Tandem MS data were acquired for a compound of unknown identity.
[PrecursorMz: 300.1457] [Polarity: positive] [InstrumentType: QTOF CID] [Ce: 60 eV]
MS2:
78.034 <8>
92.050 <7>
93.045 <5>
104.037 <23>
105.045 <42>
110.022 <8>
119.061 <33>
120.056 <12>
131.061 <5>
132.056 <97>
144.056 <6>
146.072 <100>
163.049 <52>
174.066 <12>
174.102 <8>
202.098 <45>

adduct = [M+H]+
formula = C15H17N5O2
smiles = Cc1noc(CC2(O)CCCN(c3ccnc(C#N)c3)C2)n1
name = 4-{3-hydroxy-3-[(3-methyl-1,2,4-oxadiazol-5-yl)methyl]piperidin-1-yl}pyridine-2-carbonitrile
